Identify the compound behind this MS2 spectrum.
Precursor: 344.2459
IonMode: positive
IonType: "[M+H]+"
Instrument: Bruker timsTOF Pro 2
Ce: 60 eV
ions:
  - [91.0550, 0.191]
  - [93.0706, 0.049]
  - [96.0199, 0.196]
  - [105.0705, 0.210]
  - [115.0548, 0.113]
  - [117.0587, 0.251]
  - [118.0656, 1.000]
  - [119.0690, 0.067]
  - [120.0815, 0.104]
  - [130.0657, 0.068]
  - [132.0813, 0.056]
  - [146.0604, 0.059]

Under [M+H]+, neutral M equals 344.2459 - 1.0073 = 343.2386 Da.
Note: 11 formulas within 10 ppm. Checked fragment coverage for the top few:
C17H34N3O2P -0.7 ppm, 42%
C16H30FN5O2 +0.8 ppm, 42%
C19H29N5O +4.1 ppm, 87%
C16H33N5OS -5.7 ppm, 32%
The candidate C19H29N5O wins on explained fragment intensity; error +4.1 ppm, RDBE 8.
Major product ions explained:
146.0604 C9H8NO+, loss of C10H22N4
130.0657 C9H8N+, loss of C10H22N4O
120.0815 C8H10N+, loss of C11H20N4O
118.0656 C8H8N+, loss of C11H22N4O
117.0587 C8H7N+, loss of C11H23N4O
115.0548 C9H7+, loss of C10H23N5O
105.0705 C8H9+, loss of C11H21N5O
96.0199 C3H2N3O+, loss of C16H28N2
91.0550 C7H7+, loss of C12H23N5O; benzyl/tropylium
Annotated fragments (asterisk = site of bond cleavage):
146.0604 *Cc1ccccc1CNC(*)=O
130.0657 *Cc1ccccc1CN(*)C
105.0705 *Cc1ccccc1C*
96.0199 *C(=O)c1cn(*)nn1
Best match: CC(C)N(C)Cc1ccccc1CNC(=O)c1cn(C(C)(C)C)nn1 [C19H29N5O]
